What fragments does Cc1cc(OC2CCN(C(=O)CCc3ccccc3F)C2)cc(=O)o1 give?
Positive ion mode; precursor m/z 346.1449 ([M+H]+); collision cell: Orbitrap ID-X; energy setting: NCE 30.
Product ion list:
strong: 70.065 [C4H8N+]
medium: 127.038 [C6H7O3+],220.113 [C13H15FNO+]
weak: 123.060 [C8H8F+]
